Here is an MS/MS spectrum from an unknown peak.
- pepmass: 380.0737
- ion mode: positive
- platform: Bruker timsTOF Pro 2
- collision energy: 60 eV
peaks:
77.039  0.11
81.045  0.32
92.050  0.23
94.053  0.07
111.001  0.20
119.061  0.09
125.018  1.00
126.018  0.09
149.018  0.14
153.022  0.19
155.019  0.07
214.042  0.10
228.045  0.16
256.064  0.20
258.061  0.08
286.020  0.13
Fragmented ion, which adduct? [M+H]+. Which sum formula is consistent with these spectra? C19H14ClN5S. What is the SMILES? Clc1ccc(-c2nnc(SCc3ncccn3)n2-c2ccccc2)cc1. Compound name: 2-({[5-(4-chlorophenyl)-4-phenyl-4H-1,2,4-triazol-3-yl]sulfanyl}methyl)pyrimidine.
